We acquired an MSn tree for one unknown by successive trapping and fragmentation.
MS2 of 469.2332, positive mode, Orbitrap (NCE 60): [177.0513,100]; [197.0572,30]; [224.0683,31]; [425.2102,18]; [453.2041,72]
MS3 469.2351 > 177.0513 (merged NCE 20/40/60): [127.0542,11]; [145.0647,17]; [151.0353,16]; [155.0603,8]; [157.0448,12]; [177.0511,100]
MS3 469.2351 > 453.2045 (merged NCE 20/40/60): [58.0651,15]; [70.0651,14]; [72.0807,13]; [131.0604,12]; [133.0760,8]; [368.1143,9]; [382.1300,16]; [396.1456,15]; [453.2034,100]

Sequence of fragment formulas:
C27H29N6O2+ -(CH4)-> C26H25N6O2+
Which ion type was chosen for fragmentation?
[M+H]+
Give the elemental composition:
C27H28N6O2
Molecular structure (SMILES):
COc1ccc(-c2nc3ccc(-c4nc5ccc(N6CCN(C)CC6)cc5[nH]4)cc3[nH]2)cc1OC
